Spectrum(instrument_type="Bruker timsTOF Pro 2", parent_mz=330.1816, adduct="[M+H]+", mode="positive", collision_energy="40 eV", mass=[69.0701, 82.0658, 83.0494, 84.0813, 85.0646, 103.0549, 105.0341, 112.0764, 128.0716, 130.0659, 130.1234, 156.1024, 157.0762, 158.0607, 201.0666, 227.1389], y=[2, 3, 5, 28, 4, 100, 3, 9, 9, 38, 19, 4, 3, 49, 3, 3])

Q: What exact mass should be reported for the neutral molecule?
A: 329.1739
Q: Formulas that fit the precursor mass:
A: C9H25FN7O3P (+0.8 ppm), C18H23N3O3 (+1.2 ppm), C10H27N5O5S (+3.1 ppm), C13H23F4N3O2 (+5.1 ppm), C13H29F2N3S2 (-8.4 ppm); 36 CHNOPSFCl formulas within 10 ppm
Q: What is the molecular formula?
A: C18H23N3O3
Q: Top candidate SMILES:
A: CCOCC1CCN(C(=O)NCc2coc(-c3ccccc3)n2)C1
